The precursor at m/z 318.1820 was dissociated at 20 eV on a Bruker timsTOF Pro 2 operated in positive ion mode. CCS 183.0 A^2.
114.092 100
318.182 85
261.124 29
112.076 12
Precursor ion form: [M+H]+
Which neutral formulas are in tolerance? C12H26F3N3OS (-0.5 ppm), C8H25FN7O3P (+2.1 ppm), C17H23N3O3 (+2.5 ppm), C15H25F2N3S (+3.1 ppm); 22 CHNOPSFCl formulas within 10 ppm
Predicted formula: C17H23N3O3
Peak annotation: 261.124 C14H17N2O3+; 114.092 C6H12NO+; 112.076 C6H10NO+
Top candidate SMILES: C1CC1NC(=O)c1cccc(NC(=O)CN2CCOC(C)C2)c1
Compound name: N-cyclopropyl-3-[2-(2-methylmorpholin-4-yl)acetamido]benzamide
